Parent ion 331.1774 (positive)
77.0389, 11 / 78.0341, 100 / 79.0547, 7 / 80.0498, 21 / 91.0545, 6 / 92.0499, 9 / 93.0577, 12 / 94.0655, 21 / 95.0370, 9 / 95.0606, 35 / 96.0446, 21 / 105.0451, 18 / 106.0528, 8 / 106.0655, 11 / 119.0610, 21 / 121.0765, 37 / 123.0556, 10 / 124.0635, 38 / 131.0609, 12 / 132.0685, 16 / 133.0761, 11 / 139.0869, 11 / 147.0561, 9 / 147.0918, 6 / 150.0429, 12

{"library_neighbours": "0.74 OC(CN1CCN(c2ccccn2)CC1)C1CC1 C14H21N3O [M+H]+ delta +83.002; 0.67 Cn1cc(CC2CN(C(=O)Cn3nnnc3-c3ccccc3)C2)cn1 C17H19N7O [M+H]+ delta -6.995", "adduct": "[M+H]+", "neutral_mass": "330.1692", "candidate_formulas": "C16H27ClN2O3 (-2.7 ppm), C17H22N4O3 (+2.8 ppm), C12H28FN2O5P (-5.6 ppm), C12H28F2N4S2 (-6.7 ppm), C14H23F5N2O (-8.9 ppm); 37 CHNOPSFCl formulas within 10 ppm", "formula": "C17H22N4O3", "smiles": "COc1cccnc1N(C)C(=O)C1CCCOC1c1ccnn1C", "instrument": "Bruker timsTOF Pro 2", "collision_energy": "60 eV", "ccs": "175.1"}
